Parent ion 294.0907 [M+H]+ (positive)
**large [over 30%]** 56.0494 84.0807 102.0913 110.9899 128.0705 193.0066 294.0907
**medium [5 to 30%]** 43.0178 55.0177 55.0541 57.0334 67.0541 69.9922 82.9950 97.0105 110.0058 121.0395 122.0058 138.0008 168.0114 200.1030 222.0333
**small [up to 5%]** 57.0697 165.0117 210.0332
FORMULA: C13H15N3O3S
DIAGNOSTIC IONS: 84.0807 = tetrahydropyridinium (piperidine type)
NAME: 4-hydroxy-N-[5-(thiophen-2-yl)-1,2-oxazol-3-yl]piperidine-1-carboxamide
SMILES: O=C(Nc1cc(-c2cccs2)on1)N1CCC(O)CC1
INSTRUMENT: Orbitrap ID-X, MSn scans merged into one pseudo-MS2
COLLISION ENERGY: merged NCE 20/30/40/60
